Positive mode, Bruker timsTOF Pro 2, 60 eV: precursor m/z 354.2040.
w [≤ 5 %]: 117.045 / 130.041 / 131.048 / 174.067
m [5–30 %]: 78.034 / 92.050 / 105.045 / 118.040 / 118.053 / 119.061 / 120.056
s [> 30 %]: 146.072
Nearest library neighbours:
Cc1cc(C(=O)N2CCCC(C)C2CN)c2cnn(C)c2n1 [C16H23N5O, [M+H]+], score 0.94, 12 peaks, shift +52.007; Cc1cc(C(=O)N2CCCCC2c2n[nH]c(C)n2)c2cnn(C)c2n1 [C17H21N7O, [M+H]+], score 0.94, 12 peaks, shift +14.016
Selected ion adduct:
[M+H]+
Molecule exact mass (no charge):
353.1964
Chemical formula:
C18H23N7O
Major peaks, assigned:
146.072 C8H8N3+, 120.056 C6H6N3+, 119.061 C7H7N2+, 118.053 C7H6N2+, 117.045 C7H5N2+, 105.045 C6H5N2+, 92.050 C6H6N+, 78.034 C5H4N+
Assigned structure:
CCc1nc(C2CCN(C(=O)c3cc(C)nc4c3cnn4C)CC2)n[nH]1
